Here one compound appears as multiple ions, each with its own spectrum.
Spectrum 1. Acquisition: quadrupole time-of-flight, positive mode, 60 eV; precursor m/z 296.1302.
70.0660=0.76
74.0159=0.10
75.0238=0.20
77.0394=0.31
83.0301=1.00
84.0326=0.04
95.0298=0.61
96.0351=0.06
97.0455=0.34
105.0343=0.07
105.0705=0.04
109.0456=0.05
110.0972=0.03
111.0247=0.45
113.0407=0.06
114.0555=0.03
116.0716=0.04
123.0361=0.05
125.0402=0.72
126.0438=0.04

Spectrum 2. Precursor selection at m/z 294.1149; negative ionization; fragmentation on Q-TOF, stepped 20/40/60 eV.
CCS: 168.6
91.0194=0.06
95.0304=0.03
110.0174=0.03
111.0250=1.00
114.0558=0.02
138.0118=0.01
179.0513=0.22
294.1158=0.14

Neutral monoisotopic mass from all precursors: 295.1229 from 296.1302 as [M+H]+, 295.1222 from 294.1149 as [M-H]-.
- Molecular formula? C15H18FNO4
- Peak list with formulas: from the [M-H]- precursor, 179.0513 C10H8FO2-, 111.0250 C6H4FO-, 110.0174 C6H3FO-, 91.0194 C6H3O-
- Top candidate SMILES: CCC(Oc1ccccc1F)C(=O)N1CCCC1C(=O)O
